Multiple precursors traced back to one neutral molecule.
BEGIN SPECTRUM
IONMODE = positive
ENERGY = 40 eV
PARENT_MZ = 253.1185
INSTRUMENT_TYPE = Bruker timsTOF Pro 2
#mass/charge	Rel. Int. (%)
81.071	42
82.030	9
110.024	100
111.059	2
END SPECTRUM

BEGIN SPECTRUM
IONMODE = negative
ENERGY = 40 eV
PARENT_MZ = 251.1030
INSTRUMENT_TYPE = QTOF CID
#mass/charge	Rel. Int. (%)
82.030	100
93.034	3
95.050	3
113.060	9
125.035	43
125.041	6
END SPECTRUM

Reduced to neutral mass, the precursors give 252.1112 from 253.1185 as [M+H]+, 252.1103 from 251.1030 as [M-H]-.
formula: C12H16N2O4
fragments: from the [M+H]+ precursor, 110.024 C5H4NO2+; 82.030 C4H4NO+; 81.071 C6H9+
smiles: Cc1ncoc1C(=O)NCC(CC1CC1)C(=O)O
